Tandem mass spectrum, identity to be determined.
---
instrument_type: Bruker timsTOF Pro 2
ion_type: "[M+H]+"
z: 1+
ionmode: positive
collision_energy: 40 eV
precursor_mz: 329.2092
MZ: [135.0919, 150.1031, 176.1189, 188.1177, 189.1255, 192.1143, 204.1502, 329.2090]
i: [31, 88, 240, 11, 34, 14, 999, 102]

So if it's [M+H]+, the molecule itself is 329.2092 - 1.0073 = 328.2019 Da.
Searched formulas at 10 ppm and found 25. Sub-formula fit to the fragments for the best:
C14H25FN6O2 -1.2 ppm, 99%
C17H24N6O +2.3 ppm, 100%
C15H29N4O2P -2.7 ppm, 99%
Record: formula C17H24N6O; mass accuracy +2.3 ppm; RDBE 9; chosen by fragment support.
Reading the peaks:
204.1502 C12H18N3+, loss of C5H7N3O
176.1189 C10H14N3+, loss of C7H11N3O
150.1031 C8H12N3+, loss of C9H13N3O
135.0919 C8H11N2+, loss of C9H14N4O
Give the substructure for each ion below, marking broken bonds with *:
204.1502 *C1CCCN(c2ccnc(C(C)C)n2)C1
Spectrum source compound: CNC(=O)c1ccn(C2CCCN(c3ccnc(C(C)C)n3)C2)n1, C17H24N6O.
